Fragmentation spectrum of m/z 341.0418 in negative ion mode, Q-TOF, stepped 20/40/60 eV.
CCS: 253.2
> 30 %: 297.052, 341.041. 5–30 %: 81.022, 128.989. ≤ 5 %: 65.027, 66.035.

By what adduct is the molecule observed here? [M-H]-. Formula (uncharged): C14H12F2N2O4S. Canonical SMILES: O=C(O)c1cc(S(=O)(=O)N2Cc3ccccc3C(F)(F)C2)c[nH]1.
